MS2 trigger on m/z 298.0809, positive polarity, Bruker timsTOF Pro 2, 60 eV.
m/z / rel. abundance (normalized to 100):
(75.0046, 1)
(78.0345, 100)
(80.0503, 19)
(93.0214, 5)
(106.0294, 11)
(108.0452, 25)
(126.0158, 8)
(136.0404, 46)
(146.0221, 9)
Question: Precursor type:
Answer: [M+H]+
Question: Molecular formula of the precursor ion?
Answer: C13H11F3N3O2+
Question: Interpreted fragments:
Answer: 146.0221 C6H3F3N+, 136.0404 C7H6NO2+, 93.0214 C5H3NO+
Question: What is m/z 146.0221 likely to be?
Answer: C6H3F3N+
Question: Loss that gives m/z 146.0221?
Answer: C7H8N2O2
Question: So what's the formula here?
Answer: C13H10F3N3O2
Question: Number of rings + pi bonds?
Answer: 9
Question: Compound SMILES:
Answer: COc1ncccc1C(=O)Nc1cc(C(F)(F)F)ccn1
